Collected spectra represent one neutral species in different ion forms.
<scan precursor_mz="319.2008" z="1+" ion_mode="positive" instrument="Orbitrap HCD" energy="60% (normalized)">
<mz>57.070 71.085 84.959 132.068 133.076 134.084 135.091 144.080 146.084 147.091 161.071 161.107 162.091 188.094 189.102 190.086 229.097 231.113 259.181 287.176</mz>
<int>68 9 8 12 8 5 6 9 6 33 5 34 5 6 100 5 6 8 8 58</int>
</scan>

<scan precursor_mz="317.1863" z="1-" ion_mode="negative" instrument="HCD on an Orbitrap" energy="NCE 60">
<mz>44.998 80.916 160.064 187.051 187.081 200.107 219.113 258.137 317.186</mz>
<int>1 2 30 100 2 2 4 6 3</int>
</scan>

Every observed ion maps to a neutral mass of 318.1935 from 319.2008 as [M+H]+, 318.1936 from 317.1863 as [M-H]-.
Deduce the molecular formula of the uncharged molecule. C18H26N2O3
Identify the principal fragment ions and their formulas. from the [M+H]+ precursor, 287.176 C17H23N2O2+; 189.102 C11H13N2O+; 161.107 C10H13N2+; 147.091 C9H11N2+; 57.070 C4H9+
Enter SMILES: COCCN1C(=O)CCc2cc(NC(=O)CC(C)(C)C)ccc21
What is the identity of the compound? N-[1-(2-METHOXYETHYL)-2-OXO-1,2,3,4-TETRAHYDROQUINOLIN-6-YL]-3,3-DIMETHYLBUTANAMIDE
